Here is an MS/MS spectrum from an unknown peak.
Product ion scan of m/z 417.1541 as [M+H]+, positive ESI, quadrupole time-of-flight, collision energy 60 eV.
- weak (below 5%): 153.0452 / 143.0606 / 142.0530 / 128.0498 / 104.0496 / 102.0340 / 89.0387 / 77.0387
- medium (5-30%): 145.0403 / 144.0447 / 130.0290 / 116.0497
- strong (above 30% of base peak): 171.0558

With [M+H]+ as the ion type, we get M = 417.1541 - 1.0073 = 416.1468.
179 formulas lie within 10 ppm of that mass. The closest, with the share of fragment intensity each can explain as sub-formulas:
C16H17FN10O3 -0.2 ppm, 100%
C14H19F3N10S +0.3 ppm, 100%
C21H19F3N4O2 +2.0 ppm, 100%
Spectrum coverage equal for C21H19F3N4O2 and C16H17FN10O3. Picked C21H19F3N4O2, +2.0 ppm, RDBE 13.
Key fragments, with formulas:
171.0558 C10H7N2O+, loss of C11H13F3N2O
144.0447 C9H6NO+, loss of C12H14F3N3O
130.0290 C8H4NO+, loss of C13H16F3N3O
128.0498 C9H6N+, loss of C12H14F3N3O2
116.0497 C8H6N+, loss of C13H14F3N3O2
89.0387 C7H5+, loss of C14H15F3N4O2
Pretty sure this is CN(Cc1ccc(C(=O)NCC(F)(F)F)cc1)C(=O)c1ccccc1-n1cccn1 - formula checks out as C21H19F3N4O2.
